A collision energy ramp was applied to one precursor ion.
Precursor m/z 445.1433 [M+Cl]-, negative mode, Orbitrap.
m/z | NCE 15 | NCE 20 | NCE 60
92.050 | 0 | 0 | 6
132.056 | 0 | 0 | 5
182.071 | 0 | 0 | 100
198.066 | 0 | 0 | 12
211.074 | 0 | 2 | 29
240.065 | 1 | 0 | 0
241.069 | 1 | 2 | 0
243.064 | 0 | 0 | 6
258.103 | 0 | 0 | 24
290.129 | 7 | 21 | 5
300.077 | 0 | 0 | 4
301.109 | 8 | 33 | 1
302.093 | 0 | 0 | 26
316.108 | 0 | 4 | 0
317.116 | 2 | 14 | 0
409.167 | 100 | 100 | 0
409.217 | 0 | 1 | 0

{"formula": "C25H22N4O2", "smiles": "c1cccc(NC(=O)C2=C(C)Nc3nc4ccccc4n3C2c2ccccc2OC)c1"}
